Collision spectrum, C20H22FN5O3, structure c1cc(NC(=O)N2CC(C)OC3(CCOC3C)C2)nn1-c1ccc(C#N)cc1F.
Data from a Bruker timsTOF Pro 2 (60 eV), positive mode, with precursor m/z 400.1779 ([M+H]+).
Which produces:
strong (>30%): 97.0654 [C6H9O+] 147.0363 229.0527 [C11H6FN4O+]
medium (5-30%): 70.0664 [C4H8N+] 77.0391 [C6H5+] 88.0768 [C4H10NO+] 94.0660 95.0731 108.0813 [C7H10N+] 110.0973 [C7H12N+] 128.1079 [C7H14NO+] 134.0408 159.0356 [C9H4FN2+] 160.0405 161.0518 [C9H6FN2+] 174.0470 [C9H5FN3+] 182.0361 186.0468 [C10H5FN3+] 188.0258 201.0577 [C10H6FN4+]
